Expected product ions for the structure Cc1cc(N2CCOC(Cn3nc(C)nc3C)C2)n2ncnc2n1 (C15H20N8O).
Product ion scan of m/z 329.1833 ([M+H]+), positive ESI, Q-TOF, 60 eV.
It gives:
intense: 109.052
moderate: 95.062 [C5H7N2+], 107.061 [C6H7N2+], 108.057 [C5H6N3+], 124.088 [C6H10N3+], 134.072 [C7H8N3+], 136.088 [C7H10N3+], 149.081 [C7H9N4+], 150.078 [C6H8N5+], 154.098 [C7H12N3O+], 162.079 [C7H8N5+], 176.094 [C8H10N5+]
